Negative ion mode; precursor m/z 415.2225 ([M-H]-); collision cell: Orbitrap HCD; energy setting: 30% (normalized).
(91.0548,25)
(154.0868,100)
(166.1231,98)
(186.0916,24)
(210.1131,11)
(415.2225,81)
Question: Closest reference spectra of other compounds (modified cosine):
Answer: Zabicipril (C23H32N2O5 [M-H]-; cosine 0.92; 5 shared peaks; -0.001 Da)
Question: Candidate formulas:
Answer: C13H34Cl2N10O (+0.9 ppm), C19H36F3O4P (-1.3 ppm), C23H32N2O5 (-3.2 ppm); 40 CHNOPSFCl formulas within 5 ppm
Question: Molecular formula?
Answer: C23H32N2O5
Question: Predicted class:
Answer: Carboxylic acids and derivatives / Amino acids, peptides, and analogues
Question: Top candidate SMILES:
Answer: CCOC(=O)C(CCc1ccccc1)NC(C)C(=O)N1C(C(=O)O)CC2CCCC21
Question: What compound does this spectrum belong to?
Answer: Ramipril (Altace)
